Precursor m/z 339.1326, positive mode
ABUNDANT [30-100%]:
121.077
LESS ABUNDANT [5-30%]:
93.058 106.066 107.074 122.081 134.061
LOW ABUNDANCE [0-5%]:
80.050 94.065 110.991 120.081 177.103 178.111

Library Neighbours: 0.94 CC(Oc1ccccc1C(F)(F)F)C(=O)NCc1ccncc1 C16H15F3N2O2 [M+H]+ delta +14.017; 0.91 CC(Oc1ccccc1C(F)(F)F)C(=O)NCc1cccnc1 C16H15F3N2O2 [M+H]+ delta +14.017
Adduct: [M+H]+
Formula: C17H17F3N2O2
Rdbe: 9
Smiles: CC(Oc1ccccc1C(F)(F)F)C(=O)N(C)Cc1ccncc1
Instrument: Bruker timsTOF Pro 2
Collision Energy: 40 eV
Ccs: 173.6
